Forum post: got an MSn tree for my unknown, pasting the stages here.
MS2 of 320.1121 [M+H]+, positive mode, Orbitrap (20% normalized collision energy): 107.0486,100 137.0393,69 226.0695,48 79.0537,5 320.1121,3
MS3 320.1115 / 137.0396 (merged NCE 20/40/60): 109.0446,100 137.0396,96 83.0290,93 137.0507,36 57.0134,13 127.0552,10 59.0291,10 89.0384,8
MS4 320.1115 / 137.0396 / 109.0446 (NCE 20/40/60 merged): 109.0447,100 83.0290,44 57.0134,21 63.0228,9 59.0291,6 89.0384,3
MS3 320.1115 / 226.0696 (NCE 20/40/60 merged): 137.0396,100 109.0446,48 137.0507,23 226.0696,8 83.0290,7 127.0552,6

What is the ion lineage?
C17H19FNO2S+, minus C9H13NOS gives C8H6FO+, minus CO gives C7H6F+
C17H19FNO2S+, minus C6H6O gives C11H13FNOS+
{"formula": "C17H18FNO2S", "smiles": "Cc1ccc(C(=O)N2CCSC(c3ccco3)CC2)cc1F"}
